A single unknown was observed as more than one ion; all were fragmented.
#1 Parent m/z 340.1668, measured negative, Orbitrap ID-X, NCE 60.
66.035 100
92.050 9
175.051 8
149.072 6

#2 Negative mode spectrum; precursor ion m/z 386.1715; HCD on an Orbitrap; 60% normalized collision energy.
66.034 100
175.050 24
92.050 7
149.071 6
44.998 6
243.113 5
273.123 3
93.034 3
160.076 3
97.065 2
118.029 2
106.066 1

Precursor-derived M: 341.1741 from 340.1668 as [M-H]-; 341.1733 from 386.1715 as [M+HCOO]-.
Identify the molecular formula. C19H23N3O3. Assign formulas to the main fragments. from the [M+HCOO]- precursor, 243.113 C14H15N2O2-, 175.050 C9H7N2O2-, 149.071 C8H9N2O-, 92.050 C6H6N-, 66.034 C4H4N-. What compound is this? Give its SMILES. CNC(=O)c1cccc(NC(=O)CC2(n3cccc3)CCOCC2)c1.
